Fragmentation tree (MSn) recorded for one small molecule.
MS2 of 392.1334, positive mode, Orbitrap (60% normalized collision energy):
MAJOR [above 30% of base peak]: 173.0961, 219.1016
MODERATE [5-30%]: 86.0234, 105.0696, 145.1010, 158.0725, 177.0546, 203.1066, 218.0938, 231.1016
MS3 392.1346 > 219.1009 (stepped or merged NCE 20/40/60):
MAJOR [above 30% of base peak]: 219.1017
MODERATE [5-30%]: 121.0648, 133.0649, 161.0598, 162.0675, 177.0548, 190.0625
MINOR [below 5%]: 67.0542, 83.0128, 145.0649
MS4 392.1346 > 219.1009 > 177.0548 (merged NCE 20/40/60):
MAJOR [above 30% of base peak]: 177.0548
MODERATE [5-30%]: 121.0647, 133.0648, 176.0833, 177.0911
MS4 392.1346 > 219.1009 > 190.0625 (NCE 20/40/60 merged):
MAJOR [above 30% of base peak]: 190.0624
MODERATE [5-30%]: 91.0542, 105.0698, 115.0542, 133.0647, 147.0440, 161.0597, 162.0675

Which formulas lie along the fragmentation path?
C19H22NO8+ -(C6H7NO5)-> C13H15O3+ -(C3H6)-> C10H9O3+
C19H22NO8+ -(C6H7NO5)-> C13H15O3+ -(C2H5)-> C11H10O3+
1. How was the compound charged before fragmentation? [M+H]+
2. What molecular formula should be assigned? C19H21NO8
3. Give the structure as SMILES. CCCc1cc(=O)oc2c(C)c(OCC(=O)NC(CC(=O)O)C(=O)O)ccc12
4. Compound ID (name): EiM07-16913
